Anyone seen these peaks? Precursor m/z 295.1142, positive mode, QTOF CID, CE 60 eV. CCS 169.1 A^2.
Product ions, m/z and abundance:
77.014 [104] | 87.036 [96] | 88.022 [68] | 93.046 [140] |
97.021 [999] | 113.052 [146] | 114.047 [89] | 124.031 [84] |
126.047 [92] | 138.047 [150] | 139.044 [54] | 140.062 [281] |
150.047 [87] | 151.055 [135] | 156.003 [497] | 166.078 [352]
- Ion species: [M+H]+
- Formula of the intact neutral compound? C12H15FN6S
- Structure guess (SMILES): CCc1nsc(N2CCN(c3cc(F)ncn3)CC2)n1
